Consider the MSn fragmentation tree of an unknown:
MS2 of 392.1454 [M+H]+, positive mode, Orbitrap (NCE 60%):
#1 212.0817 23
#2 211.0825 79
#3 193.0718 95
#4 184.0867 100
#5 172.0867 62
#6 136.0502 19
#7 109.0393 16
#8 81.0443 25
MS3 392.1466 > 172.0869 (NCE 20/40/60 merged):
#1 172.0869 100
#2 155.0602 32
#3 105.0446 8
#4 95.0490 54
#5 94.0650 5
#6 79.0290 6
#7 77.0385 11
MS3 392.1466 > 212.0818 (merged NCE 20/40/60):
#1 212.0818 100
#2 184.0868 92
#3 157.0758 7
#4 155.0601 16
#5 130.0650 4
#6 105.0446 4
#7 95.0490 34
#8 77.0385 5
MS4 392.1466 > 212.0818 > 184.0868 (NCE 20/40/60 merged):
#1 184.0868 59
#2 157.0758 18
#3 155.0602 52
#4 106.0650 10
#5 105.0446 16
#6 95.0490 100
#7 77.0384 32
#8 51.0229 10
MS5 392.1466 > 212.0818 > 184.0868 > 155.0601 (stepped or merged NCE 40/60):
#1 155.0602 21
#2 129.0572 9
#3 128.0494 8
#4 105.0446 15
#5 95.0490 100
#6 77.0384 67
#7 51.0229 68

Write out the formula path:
C19H18N7O3+ -(C9H8N4O3)-> C10H10N3+
C19H18N7O3+ -(C7H8N4O2)-> C12H10N3O+ -(CO)-> C11H10N3+ -(CH3N)-> C10H7N2+
1. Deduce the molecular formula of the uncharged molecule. C19H17N7O3
2. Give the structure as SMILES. Cn1c(=O)c2c(ncn2CC(=O)Nc2ccc(-c3ccccc3)nn2)n(C)c1=O
